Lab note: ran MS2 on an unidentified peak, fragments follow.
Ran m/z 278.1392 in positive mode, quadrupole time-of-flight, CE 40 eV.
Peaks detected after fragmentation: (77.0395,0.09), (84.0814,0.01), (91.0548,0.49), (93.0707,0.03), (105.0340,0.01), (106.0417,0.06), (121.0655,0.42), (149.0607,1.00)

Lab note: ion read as [M+H]+, so M = 278.1392 - 1.0073 = 277.1319 Da.
Neutral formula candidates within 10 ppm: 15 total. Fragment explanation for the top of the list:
C8H19N7O2S -0.6 ppm, 97%
C15H19NO4 +1.9 ppm, 100%
C13H16FN5O -7.1 ppm, 100%
C8H16FN7O3 +7.4 ppm, 99%
C6H18F3N7S +8.2 ppm, 92%
Result: C15H19NO4 (+1.9 ppm, RDBE 7). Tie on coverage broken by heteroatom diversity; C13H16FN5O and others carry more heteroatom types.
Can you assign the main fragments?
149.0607 C9H9O2+, loss of C6H11NO2
121.0655 C8H9O+, loss of C7H11NO3
106.0417 C7H6O+, loss of C8H14NO3
91.0548 C7H7+, loss of C8H13NO4
77.0395 C6H5+, loss of C9H15NO4; phenyl
Top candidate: 1-(3-methoxy-4-methylbenzoyl)-3-methylpyrrolidine-3-carboxylic acid, C15H19NO4, SMILES c1(C(=O)N2CCC(C)(C(=O)O)C2)ccc(C)c(OC)c1
